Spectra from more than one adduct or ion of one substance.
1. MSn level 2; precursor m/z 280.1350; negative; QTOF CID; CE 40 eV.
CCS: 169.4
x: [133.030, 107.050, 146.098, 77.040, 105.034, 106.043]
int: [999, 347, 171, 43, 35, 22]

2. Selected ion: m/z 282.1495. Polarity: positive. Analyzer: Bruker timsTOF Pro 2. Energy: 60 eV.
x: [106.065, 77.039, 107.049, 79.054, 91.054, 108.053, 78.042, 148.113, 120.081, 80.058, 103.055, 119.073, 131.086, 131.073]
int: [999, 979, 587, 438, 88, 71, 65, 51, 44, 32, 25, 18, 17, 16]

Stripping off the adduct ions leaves 281.1423 from 280.1350 as [M-H]-, 281.1422 from 282.1495 as [M+H]+.
1. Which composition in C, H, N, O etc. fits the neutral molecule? C18H19NO2
2. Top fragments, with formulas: from the [M-H]- precursor, 146.098 C10H12N-, 133.030 C8H5O2-, 107.050 C7H7O-, 105.034 C7H5O-, 77.040 C6H5-
3. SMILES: c1cccc(CC(=O)Nc2cccc3c2CCCC3)c1O
